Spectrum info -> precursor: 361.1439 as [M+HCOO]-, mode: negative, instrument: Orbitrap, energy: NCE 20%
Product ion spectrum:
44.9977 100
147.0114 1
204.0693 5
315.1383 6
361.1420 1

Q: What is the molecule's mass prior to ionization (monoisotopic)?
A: 316.1457
Q: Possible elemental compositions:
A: C14H24N2O4S (+0.1 ppm), C12H26F2N2OS2 (+0.7 ppm), C9H25ClN6O2S (+2.8 ppm), C15H17FN6O (+2.9 ppm), C14H22ClFN4O (-2.9 ppm); 22 CHNOPSFCl formulas within 5 ppm
Q: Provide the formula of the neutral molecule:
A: C14H24N2O4S
Q: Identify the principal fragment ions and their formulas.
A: 315.1383 C14H23N2O4S-; 204.0693 C8H14NO3S-
